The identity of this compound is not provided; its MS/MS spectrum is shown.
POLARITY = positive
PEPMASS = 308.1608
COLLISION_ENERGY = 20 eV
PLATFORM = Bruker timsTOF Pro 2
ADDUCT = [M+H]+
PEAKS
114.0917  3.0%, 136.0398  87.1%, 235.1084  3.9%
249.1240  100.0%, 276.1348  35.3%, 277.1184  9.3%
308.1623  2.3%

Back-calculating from [M+H]+, 308.1608 - 1.0073 yields a neutral mass of 307.1535 Da.
22 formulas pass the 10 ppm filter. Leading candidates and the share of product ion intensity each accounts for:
C15H21N3O4 +1.0 ppm, 100%
C10H22ClN7O2 +3.8 ppm, 64%
C9H22N7O3P +4.4 ppm, 64%
C11H17N9O2 +9.8 ppm, 81%
Formula C15H21N3O4 matches the most product ion signal (+1.0 ppm, 7 rings plus double bonds).
Product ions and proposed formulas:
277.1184 C14H17N2O4+, loss of methylamine (CH5N)
276.1348 C14H18N3O3+, loss of methanol (CH4O)
249.1240 C13H17N2O3+, loss of C2H5NO
235.1084 C12H15N2O3+, loss of C3H7NO
136.0398 C7H6NO2+, loss of C8H16N2O2
For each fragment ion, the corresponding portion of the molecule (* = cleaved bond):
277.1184 *C(=O)C1(COC)CCCN1C(=O)c1cccnc1OC
249.1240 *C1(COC)CCCN1C(=O)c1cccnc1OC
136.0398 *C(=O)c1cccnc1OC
Structure: CNC(=O)C1(COC)CCCN1C(=O)c1cccnc1OC (C15H21N3O4).
